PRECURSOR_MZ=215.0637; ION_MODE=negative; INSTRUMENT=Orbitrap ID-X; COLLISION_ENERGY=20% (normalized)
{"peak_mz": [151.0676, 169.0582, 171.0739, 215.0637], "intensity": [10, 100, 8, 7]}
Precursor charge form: [M-H]-
Formula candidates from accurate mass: C9H10F2N2O2 (-0.3 ppm), C14H13Cl (+1.8 ppm), C10H14FO2P (-2.6 ppm), C11H14ClFO (-3.4 ppm), C4H11ClF2N6 (+3.7 ppm)
So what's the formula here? C9H10F2N2O2
Give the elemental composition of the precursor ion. C9H9F2N2O2-
What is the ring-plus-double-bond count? 5
Substructures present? carboxylic acid, imidazole
SMILES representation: O=C(O)c1c(C(F)F)nc2n1CCCC2
